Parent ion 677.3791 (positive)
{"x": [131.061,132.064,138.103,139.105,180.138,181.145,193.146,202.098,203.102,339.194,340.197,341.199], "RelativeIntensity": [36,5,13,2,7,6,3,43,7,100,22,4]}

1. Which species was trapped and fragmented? [2M+H]+
2. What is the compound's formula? C18H22N6O
3. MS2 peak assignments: 339.194 C18H23N6O+; 202.098 C11H12N3O+; 193.146 C10H17N4+; 181.145 C9H17N4+; 138.103 C7H12N3+; 131.061 C8H7N2+
4. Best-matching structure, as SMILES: CC(C)c1nnc2n1CCN(C(=O)Cn1ncc3ccccc31)C2C
5. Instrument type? Bruker timsTOF Pro 2
6. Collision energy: 60 eV
7. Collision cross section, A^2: 253.1
